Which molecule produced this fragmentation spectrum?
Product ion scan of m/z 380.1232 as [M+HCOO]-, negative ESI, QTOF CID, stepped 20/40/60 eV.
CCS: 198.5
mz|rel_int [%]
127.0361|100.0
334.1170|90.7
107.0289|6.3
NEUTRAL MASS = 335.1245
PRECURSOR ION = C18H17F3N3O3-
FRAGMENTS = 334.1170 C17H15F3N3O-; 127.0361 C7H5F2-; 107.0289 C7H4F-
NEUTRAL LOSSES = CH2O2 (formic acid from the adduct) to 334.1170
FORMULA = C17H16F3N3O
RDBE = 10
GROUPS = amide; benzene ring; pyridine; pyrrolidine; aryl fluoride
SMILES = O=C(Cc1ccc(F)c(F)c1)NC1CCN(c2ncccc2F)C1
